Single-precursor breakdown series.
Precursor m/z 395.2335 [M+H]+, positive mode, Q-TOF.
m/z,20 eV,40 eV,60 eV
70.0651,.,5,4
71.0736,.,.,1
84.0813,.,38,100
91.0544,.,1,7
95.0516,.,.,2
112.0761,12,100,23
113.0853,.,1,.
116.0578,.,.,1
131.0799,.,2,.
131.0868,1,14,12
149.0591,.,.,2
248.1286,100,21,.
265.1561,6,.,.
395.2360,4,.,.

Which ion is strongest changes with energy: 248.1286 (C14H18NO3+) at the low end, 84.0813 (C5H10N+) at the high end.
- From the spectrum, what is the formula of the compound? C24H30N2O3
- Output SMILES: COc1cc(CNC2CCCc3ccccc32)ccc1OCC(=O)N1CCCC1
